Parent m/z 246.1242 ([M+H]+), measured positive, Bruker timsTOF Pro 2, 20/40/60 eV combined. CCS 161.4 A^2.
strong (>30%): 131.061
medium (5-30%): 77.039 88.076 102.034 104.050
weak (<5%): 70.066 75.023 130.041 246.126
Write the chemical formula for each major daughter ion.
131.061 C8H7N2+, 102.034 C7H4N+, 88.076 C4H10NO+
Interpret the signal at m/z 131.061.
C8H7N2+
Which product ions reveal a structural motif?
77.039 = phenyl
Molecular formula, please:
C13H15N3O2
Compute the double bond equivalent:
8
Propose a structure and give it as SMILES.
N#Cc1cccc(NCC(=O)N2CCOCC2)c1
Exam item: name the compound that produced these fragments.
3-{[2-(morpholin-4-yl)-2-oxoethyl]amino}benzonitrile
